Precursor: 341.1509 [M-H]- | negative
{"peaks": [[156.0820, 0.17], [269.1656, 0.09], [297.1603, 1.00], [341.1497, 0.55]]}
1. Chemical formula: C19H22N2O4
2. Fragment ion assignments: 297.1603 C18H21N2O2-, 269.1656 C17H21N2O-, 156.0820 C11H10N-
3. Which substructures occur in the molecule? carboxylic acid, amide, benzene ring, pyridine
4. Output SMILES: Cc1ccc2nc(C)c(C(=O)N(CC(=O)O)C3CCOCC3)cc2c1
5. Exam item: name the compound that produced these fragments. 2-[1-(2,6-dimethylquinolin-3-yl)-N-(oxan-4-yl)formamido]acetic acid
6. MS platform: Bruker timsTOF Pro 2
7. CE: 20 eV
8. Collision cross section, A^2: 197.2
